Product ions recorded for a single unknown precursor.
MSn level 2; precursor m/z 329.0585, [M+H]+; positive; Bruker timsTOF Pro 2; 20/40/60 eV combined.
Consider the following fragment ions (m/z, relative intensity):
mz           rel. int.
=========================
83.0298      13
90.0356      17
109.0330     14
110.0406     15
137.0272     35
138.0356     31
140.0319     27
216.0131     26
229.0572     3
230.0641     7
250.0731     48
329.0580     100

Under [M+H]+, neutral M equals 329.0585 - 1.0073 = 328.0512 Da.
At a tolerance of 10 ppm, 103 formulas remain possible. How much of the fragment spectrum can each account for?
C11H12F4N2O3S +2.3 ppm, 100%
C8H14ClFN6O3S -2.6 ppm, 100%
C9H9FN8O3S +3.0 ppm, 100%
Fragment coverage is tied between C11H12F4N2O3S and C9H9FN8O3S; the assignment is C11H12F4N2O3S (+2.3 ppm, RDBE 5).
Interpretation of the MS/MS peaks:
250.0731 C10H10F4N2O+, loss of CH3O2S
229.0572 C10H8F3N2O+, loss of CH5FO2S
216.0131 C8H7FNO3S+, loss of C3H6F3N
140.0319 C4H5F3NO+, loss of C7H8FNO2S
110.0406 C6H5FN+, loss of C5H8F3NO3S
Each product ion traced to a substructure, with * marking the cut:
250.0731 *Nc1cc(C(=O)N(C)CC(F)(F)F)ccc1F
216.0131 *C(=O)c1ccc(F)c(NS(C)(=O)=O)c1
140.0319 *C(=O)N(C)CC(F)(F)F
110.0406 *Nc1cc(*)ccc1F
The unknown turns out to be 4-fluoro-3-methanesulfonamido-N-methyl-N-(2,2,2-trifluoroethyl)benzamide; its formula is C11H12F4N2O3S and its SMILES is CN(CC(F)(F)F)C(=O)c1ccc(F)c(NS(C)(=O)=O)c1.
Exact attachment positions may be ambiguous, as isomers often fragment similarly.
